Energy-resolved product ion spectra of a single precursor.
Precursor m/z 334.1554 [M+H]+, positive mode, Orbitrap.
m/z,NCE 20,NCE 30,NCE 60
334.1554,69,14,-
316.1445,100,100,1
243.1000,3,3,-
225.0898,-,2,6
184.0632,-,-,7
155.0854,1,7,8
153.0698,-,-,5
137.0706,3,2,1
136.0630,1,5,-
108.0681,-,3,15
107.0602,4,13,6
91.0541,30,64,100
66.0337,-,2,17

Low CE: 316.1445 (C20H18N3O+) most intense. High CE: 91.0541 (C7H7+) most intense.
Formula: C20H19N3O2
Smiles: Cc1ncnc(C(=O)Nc2ccc(OCc3ccccc3)cc2)c1C
